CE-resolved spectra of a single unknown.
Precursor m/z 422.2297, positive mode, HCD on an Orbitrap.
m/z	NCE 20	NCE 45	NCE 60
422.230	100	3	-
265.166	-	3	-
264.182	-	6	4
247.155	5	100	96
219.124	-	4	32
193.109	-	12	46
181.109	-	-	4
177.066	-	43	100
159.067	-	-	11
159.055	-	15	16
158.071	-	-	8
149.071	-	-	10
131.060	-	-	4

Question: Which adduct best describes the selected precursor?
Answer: [M+H]+
Question: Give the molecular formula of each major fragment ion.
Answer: 247.155 C13H19N4O+, 219.124 C11H15N4O+, 193.109 C9H13N4O+, 159.067 C8H7N4+, 159.055 C9H7N2O+
Question: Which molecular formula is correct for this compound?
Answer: C22H27N7O2
Question: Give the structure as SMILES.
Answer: Cc1nc2c(C(=O)NC3CCCN(c4cc(N5CCOCC5)ncn4)C3)cccc2[nH]1
